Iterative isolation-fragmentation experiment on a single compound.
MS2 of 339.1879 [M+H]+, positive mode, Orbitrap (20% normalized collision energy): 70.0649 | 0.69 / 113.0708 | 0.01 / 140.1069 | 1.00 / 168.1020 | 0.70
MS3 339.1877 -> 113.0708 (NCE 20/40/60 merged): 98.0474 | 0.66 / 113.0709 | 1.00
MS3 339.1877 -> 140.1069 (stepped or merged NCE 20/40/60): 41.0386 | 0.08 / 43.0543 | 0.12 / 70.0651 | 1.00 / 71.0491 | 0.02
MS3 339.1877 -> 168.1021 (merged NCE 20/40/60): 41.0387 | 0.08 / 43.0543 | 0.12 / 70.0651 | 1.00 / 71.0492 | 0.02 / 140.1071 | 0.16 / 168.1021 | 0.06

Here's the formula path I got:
C18H25F2N2O2+ -(C10H11F2NO)-> C8H14NO+
C18H25F2N2O2+ -(C9H11F2N)-> C9H14NO2+
Which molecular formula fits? C18H24F2N2O2. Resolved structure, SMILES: CCN(Cc1c(F)cccc1F)C(=O)C1CCCN1C(=O)C(C)C.
